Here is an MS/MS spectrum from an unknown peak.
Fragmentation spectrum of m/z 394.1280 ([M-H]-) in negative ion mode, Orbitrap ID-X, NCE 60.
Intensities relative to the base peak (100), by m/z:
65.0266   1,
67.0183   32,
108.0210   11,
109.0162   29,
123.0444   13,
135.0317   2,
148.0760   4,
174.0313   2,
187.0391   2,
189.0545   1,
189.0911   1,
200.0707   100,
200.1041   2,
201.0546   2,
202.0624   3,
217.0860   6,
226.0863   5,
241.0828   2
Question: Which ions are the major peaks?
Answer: 226.0863 C14H12NO2-, 217.0860 C13H13O3-, 200.0707 C12H10NO2-, 148.0760 C9H10NO-, 109.0162 C5H3NO2-
Question: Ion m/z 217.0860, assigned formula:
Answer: C13H13O3-
Question: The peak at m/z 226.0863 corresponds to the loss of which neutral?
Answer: C8H8O4
Question: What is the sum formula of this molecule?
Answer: C22H21NO6
Question: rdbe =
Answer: 13
Question: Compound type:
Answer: Carboxylic acids and derivatives
Question: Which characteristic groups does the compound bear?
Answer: carboxylic acid, amide, methoxy, benzene ring
Question: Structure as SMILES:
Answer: COc1ccc2c(C)c(CCC(=O)NC(C(=O)O)c3ccccc3)c(=O)oc2c1
Question: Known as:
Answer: 2-[3-(7-METHOXY-4-METHYL-2-OXO-2H-CHROMEN-3-YL)PROPANAMIDO]-2-PHENYLACETIC ACID
